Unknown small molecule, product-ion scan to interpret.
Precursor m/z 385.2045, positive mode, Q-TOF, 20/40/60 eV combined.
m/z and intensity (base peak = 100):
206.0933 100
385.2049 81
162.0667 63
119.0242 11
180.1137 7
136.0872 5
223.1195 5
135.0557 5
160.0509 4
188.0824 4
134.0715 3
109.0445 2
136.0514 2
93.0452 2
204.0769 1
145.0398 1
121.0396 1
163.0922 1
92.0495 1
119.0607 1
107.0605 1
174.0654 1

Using [M+H]+, the arithmetic 385.2045 - 1.0073 gives 384.1972 Da for M.
Mass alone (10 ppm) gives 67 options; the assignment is C21H25FN4O2, error +2.8 ppm, RDBE 11.
With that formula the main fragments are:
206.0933 C10H12N3O2+, loss of C11H14FN
180.1137 C9H14N3O+, loss of C12H12FNO
162.0667 C8H8N3O+, loss of C13H18FNO
136.0872 C7H10N3+, loss of C14H16FNO2
119.0242 C6H3N2O+, loss of C15H23FN2O
Explained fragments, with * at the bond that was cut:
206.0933 *C(=O)Nc1ccc(N2CCOCC2)nc1
180.1137 *Nc1ccc(N2CCOCC2)nc1
119.0242 *C(=O)Nc1ccc(*)nc1
The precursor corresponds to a C21H25FN4O2 species with structure c1(C2(NC(=O)Nc3ccc(N4CCOCC4)nc3)CCCC2)ccc(F)cc1.
